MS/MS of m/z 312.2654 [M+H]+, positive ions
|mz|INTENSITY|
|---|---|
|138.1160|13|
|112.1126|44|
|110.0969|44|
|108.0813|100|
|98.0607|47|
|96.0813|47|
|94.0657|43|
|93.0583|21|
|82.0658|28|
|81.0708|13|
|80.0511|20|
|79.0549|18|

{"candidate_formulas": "C17H33N3O2 (+2.7 ppm), C10H30FN9O (+7.7 ppm), C12H31F2N7 (-8.9 ppm)", "formula": "C17H33N3O2", "smiles": "CN(C)CC1(O)CCN(CC(=O)NCC2CCCCC2)CC1", "instrument": "Bruker timsTOF Pro 2", "collision_energy": "60 eV", "ccs": "185.2"}
